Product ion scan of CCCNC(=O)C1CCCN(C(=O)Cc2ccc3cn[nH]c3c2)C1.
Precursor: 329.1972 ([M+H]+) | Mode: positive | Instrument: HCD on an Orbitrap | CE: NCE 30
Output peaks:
Short, below 5%	72.081 142.123 154.123 171.056
Medium, 5-30%	84.081 131.060 153.139 159.055 242.129 269.140 270.124 311.187 329.197
Tall, above 30% of base peak	112.076 171.149
